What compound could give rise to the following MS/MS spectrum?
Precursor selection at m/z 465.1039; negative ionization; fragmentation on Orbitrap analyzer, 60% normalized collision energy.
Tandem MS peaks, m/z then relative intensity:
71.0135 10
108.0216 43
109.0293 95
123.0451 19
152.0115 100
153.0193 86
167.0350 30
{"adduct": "[M-H]-", "formula": "C21H22O12", "smiles": "COc1cc(C(=O)O)ccc1OC1OC(COC(=O)c2ccc(O)c(O)c2)C(O)C(O)C1O"}
